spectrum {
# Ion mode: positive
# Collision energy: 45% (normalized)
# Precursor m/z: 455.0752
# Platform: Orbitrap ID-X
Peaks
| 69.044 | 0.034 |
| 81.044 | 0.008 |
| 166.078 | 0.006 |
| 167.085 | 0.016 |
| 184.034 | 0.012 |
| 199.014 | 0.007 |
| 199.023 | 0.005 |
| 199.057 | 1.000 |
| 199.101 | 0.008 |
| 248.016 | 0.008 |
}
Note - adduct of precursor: [M+H]+
State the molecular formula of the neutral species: C24H20Cl2N2OS
Main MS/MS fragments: 199.057 C13H11S+, 69.044 C3H5N2+
Identify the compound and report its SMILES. Clc1ccc(C(Cn2ccnc2)OCc2ccc(Sc3ccccc3)cc2)c(Cl)c1
Name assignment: Fenticonazole
